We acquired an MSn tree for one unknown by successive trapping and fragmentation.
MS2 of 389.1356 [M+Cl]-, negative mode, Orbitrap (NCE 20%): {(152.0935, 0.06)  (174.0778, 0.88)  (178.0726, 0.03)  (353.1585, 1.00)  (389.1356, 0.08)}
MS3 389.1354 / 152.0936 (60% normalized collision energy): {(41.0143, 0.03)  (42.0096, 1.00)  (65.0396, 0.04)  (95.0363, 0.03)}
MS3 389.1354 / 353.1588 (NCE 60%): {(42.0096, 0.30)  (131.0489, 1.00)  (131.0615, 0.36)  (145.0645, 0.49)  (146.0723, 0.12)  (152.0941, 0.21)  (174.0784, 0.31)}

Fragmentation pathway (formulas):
C15H18ClN10O-, minus C9H8ClN5O gives C6H10N5-
C15H18ClN10O-, minus ClH gives C15H17N10O-
What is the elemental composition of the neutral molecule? C15H18N10O. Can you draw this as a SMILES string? Cc1nnnn1-c1cccc(NC(=O)NC2CCc3nnnn3CC2)c1.
